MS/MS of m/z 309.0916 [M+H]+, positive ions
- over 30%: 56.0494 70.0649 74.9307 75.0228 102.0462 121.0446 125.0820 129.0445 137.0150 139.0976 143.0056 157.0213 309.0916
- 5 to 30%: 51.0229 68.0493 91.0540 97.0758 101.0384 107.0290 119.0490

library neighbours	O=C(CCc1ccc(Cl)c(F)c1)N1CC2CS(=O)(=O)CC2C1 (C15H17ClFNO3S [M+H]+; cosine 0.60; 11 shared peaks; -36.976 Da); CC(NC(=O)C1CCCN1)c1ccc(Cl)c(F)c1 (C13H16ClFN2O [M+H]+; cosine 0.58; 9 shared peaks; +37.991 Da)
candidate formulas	C6H16Cl2F2N8 (+0.1 ppm), C15H12N6S (-0.3 ppm), C14H14ClFN4O (+1.0 ppm), C17H15F3S (-1.1 ppm), C12H13FN6OS (-4.0 ppm); 32 CHNOPSFCl formulas within 5 ppm
formula	C14H14ClFN4O
fragments	157.0213 C8H7ClF+, 70.0649 C4H8N+, 56.0494 C3H6N+
diagnostic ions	91.0540 = benzyl/tropylium
groups	amide; benzene ring; aryl fluoride; aryl chloride
smiles	c1(Cl)cccc(F)c1CCC(=O)N1CC(n2ccnn2)C1
instrument	Orbitrap ID-X, MSn scans merged into one pseudo-MS2
collision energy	merged NCE 20/30/40/60
